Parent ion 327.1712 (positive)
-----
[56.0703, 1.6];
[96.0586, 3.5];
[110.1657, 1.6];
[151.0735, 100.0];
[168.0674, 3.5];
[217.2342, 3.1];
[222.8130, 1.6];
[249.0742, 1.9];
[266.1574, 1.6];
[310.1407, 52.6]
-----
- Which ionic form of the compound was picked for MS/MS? [M+H]+
- Uncharged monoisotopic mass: 326.1630
- Identify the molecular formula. C19H22N2O3
- Major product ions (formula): 310.1407 C19H20NO3+; 151.0735 C9H11O2+
- Structure, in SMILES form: Cc1oc(C(C)C)cc1C(=O)N1Cc2ccccc2CC1C(N)=O
- Which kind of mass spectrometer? Bruker timsTOF Pro 2
- Energy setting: 20 eV
- CCS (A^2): 260.2
